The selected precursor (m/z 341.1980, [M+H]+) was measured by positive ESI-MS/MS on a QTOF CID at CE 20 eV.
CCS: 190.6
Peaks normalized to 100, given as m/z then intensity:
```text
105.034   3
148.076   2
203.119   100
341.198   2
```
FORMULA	C19H24N4O2
SMILES	O=C(c1ccccc1)N1CCN(Cc2nc(C3CCCC3)no2)CC1
